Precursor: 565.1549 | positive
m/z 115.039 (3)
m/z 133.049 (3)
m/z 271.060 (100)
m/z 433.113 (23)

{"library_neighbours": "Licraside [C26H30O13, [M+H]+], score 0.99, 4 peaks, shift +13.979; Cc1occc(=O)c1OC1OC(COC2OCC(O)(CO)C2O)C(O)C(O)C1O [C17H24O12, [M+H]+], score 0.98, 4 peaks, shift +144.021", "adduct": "[M+H]+", "neutral_mass": "564.1479", "formula": "C26H28O14", "class": "Isoflavonoids / Isoflavonoid O-glycosides", "groups": "phenol; alcohol; glycoside; benzene ring", "smiles": "O=c1c(-c2ccc(O)cc2)coc2cc(OC3OC(COC4OCC(O)(CO)C4O)C(O)C(O)C3O)cc(O)c12", "name": "Ambocin", "main_family": "Fabaceae", "instrument": "Orbitrap ID-X", "collision_energy": "NCE 20%"}
